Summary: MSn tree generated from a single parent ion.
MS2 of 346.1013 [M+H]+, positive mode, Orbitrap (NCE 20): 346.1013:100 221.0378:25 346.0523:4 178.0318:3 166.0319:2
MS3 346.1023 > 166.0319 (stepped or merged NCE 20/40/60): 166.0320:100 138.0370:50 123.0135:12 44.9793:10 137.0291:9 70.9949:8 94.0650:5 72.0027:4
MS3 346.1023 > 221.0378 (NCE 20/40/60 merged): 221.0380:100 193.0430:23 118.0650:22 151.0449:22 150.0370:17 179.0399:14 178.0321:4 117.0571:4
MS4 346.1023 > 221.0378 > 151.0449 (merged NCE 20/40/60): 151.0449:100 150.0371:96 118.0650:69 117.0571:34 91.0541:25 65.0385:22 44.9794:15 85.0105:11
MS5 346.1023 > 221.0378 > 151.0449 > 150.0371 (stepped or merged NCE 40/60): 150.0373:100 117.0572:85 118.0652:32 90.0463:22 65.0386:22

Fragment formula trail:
C17H17FN3O2S+ -(C9H9FN2O)-> C8H8NOS+
C17H17FN3O2S+ -(C7H8FN)-> C10H9N2O2S+ -(C2NO2)-> C8H9NS+ -(H)-> C8H8NS+
FORMULA: C17H16FN3O2S
SMILES: c1ccoc1-c1nc(C)c(CNC(=O)NCc2ccc(F)cc2)s1
